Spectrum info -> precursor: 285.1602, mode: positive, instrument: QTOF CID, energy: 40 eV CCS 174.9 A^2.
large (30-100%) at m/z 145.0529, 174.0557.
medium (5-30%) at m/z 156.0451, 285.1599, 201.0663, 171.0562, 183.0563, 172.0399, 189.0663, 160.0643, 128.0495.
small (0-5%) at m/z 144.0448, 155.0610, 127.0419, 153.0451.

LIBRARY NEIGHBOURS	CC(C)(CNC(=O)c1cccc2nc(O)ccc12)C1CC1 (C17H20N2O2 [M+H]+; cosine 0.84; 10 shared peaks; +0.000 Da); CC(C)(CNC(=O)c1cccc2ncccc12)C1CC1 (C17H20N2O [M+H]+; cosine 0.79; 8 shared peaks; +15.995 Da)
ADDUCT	[M+H]+
FORMULA	C17H20N2O2
FRAGMENTS	174.0557 C10H8NO2+; 156.0451 C10H6NO+; 145.0529 C9H7NO+
RDBE	9
SMILES	c1c(O)ncc2c(C(=O)NCC(C)(C)C3CC3)cccc12
